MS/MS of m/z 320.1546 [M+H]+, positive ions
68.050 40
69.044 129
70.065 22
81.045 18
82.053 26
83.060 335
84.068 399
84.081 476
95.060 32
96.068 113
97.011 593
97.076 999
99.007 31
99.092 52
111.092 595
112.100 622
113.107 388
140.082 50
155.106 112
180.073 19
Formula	C15H21N5OS
Name	4-ethyl-3-(1H-imidazol-2-yl)-N-[(thiophen-3-yl)methyl]piperazine-1-carboxamide
Smiles	CCN1CCN(C(=O)NCc2ccsc2)CC1c1ncc[nH]1
Instrument	Bruker timsTOF Pro 2
Collision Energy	60 eV
Ccs	172.1
